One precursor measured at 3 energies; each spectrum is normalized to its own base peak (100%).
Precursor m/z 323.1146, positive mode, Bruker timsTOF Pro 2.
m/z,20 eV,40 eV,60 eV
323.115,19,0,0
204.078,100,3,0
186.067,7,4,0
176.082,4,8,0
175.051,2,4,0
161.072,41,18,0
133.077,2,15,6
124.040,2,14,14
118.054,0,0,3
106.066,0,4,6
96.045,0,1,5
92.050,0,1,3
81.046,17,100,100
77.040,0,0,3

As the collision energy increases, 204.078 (C10H10N3O2+) gives way to 81.046 (C4H5N2+) as the dominant ion.
ADDUCT: [M+H]+
FRAGMENTS: 204.078 C10H10N3O2+; 124.040 C6H6NO2+; 81.046 C4H5N2+
FORMULA: C17H14N4O3
SMILES: N#Cc1cccc(OCc2ccoc2C(=O)NCc2cc[nH]n2)c1
